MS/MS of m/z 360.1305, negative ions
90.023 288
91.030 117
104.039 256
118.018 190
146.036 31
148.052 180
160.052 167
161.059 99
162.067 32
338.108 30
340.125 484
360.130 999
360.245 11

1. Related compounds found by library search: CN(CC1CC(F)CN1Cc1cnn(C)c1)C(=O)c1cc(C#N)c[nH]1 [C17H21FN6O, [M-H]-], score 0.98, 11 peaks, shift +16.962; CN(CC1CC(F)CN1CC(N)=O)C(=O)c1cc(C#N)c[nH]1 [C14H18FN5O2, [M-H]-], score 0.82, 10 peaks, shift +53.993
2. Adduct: [M-H]-
3. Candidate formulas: C17H20FN5OS (+1.4 ppm), C15H27Cl2F2NO2 (-2.5 ppm), C17H23N5S2 (-4.7 ppm), C11H19N7O7 (+8.8 ppm); 76 CHNOPSFCl formulas within 10 ppm
4. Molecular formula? C17H20FN5OS
5. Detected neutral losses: FH (hydrogen fluoride) to 340.125
6. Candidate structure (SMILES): Cc1nc(CN2CC(F)CC2CN(C)C(=O)c2cc(C#N)c[nH]2)cs1
7. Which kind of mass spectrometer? Bruker timsTOF Pro 2
8. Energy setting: 20/40/60 eV combined
9. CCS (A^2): 185.3
